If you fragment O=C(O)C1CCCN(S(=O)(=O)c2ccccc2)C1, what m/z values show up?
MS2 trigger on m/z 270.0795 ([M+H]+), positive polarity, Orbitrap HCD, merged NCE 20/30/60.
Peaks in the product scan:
| m/z | rel. int. | ion |
|---|---|---|
| 270.079 | 16 | C12H16NO4S+ |
| 252.069 | 5 | C12H14NO3S+ |
| 224.074 | 100 | C11H14NO2S+ |
| 170.027 | 46 | C7H8NO2S+ |
| 141.000 | 29 | C6H5O2S+ |
| 95.049 | 82 | C6H7O+ |
| 83.073 | 3 | C5H9N+ |
| 82.065 | 3 | C5H8N+ |
| 77.038 | 15 | C6H5+ |
| 56.049 | 3 | C3H6N+ |
| 53.038 | 6 | C4H5+ |
